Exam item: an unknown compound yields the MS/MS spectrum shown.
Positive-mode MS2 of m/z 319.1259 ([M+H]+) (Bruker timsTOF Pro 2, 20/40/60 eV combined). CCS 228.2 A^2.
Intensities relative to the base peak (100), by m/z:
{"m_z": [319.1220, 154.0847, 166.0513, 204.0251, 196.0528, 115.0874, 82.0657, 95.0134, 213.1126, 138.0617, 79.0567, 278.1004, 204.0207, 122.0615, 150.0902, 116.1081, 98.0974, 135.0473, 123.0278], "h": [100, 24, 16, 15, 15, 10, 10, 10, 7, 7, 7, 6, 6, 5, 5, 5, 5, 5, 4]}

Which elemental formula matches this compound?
C14H17F3N2O3
What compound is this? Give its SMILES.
CC(NC(=O)c1ccoc1)C(=O)N1CCCC(C(F)(F)F)C1
Identify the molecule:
N-{1-oxo-1-[3-(trifluoromethyl)piperidin-1-yl]propan-2-yl}furan-3-carboxamide
